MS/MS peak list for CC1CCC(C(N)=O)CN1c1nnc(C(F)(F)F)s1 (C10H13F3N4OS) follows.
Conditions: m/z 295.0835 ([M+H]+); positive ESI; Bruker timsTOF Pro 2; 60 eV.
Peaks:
{"productMz": [71.990,77.039,79.055,81.070,85.970,86.006,91.055,93.058,152.974,182.000,195.980,196.015], "height": [0.08,0.38,1.00,0.58,0.24,0.08,0.15,0.11,0.31,0.42,0.16,0.09]}
